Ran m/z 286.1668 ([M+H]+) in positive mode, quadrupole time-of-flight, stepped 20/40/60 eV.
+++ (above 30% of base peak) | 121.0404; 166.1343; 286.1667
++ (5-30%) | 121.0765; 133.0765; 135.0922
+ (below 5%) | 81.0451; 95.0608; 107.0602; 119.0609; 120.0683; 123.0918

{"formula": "C15H19N5O", "smiles": "CN(CC1CCc2nccn2C1)C(=O)Nc1ccncc1"}
